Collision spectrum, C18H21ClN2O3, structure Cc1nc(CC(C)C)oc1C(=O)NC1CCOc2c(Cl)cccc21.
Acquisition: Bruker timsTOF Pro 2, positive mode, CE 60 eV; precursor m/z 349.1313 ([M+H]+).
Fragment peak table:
strong (>30%): 97.053 [C5H7NO+] 98.060 [C5H8NO+] 103.055 [C8H7+] 124.040 [C6H6NO2+] 132.059 140.059 [C6H8N2O2+] 140.108 [C8H14NO+] 141.067 [C6H9N2O2+] 183.114 [C9H15N2O2+]
medium (5-30%): 77.039 [C6H5+] 82.029 [C4H4NO+] 84.081 95.037 96.045 [C5H6NO+] 139.033 [C8H8Cl+] 166.087 [C9H12NO2+]
Ion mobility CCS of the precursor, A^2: 191.5
